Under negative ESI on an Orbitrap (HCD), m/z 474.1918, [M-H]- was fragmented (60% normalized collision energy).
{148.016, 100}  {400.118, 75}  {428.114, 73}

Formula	C28H29NO6
Groups	amide, methoxy, benzene ring
Name	STAT3-IN-1
Smiles	COc1cc(C=Cc2ccc(NC(=O)C=Cc3cc(OC)c(OC)c(OC)c3)cc2)cc(OC)c1
